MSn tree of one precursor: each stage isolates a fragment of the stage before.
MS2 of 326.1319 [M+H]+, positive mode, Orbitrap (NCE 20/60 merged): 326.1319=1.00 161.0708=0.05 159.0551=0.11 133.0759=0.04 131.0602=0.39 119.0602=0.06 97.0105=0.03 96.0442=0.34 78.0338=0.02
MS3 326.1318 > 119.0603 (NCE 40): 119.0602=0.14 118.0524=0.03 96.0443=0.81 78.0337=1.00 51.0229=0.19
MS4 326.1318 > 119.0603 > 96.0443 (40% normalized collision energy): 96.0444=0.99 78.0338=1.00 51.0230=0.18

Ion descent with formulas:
C18H20N3OS+ -(C11H13NOS)-> C7H7N2+
Question: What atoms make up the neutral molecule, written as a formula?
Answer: C18H19N3OS
Question: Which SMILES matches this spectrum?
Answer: Cc1nc2ccccn2c1C(=O)N1CCC(c2cccs2)CC1
